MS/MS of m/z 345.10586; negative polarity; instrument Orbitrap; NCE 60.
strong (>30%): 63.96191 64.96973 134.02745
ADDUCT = [M-H]-
CANDIDATE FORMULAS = C13H22N4O3S2 (-0.6 ppm), C21H18N2OS (-2.4 ppm), C14H20F5O2P (+3.0 ppm), C15H23ClN2O3S (+3.9 ppm), C16H21F2O4P (-4.1 ppm); 44 CHNOPSFCl formulas within 5 ppm
FORMULA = C13H22N4O3S2
PRECURSOR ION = C13H21N4O3S2-
FRAGMENTS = 134.02745 C4H8NO2S-; 64.96973 HO2S-; 63.96191 O2S-
SMILES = CSCC(C)(O)CNc1ccc(S(=O)(=O)NCC2CC2)nn1
